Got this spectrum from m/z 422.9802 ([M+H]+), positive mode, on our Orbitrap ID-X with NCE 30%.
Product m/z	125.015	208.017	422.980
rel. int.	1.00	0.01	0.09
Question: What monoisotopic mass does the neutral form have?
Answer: 421.9733
Question: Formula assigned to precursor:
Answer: C16H12ClN4O2S3+
Question: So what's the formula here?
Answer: C16H11ClN4O2S3
Question: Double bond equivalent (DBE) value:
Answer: 13
Question: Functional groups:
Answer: sulfonamide, thioether, benzene ring, aryl chloride
Question: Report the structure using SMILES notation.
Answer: c12ccccc1C(Nc1nnc(SCc3ccccc3Cl)s1)=NS2(=O)=O
